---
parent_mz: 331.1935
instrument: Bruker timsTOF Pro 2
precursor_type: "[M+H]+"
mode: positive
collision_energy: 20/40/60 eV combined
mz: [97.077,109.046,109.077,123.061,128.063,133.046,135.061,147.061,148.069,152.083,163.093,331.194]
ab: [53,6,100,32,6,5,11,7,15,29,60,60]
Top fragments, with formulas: 163.093 C11H12F+, 123.061 C8H8F+, 97.077 C5H9N2+
Assign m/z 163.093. C11H12F+
Predicted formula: C18H23FN4O
Rings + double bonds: 9
Report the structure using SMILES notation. Cc1cc(C(NC(=O)NCc2cnn(C)c2C)C2CC2)ccc1F
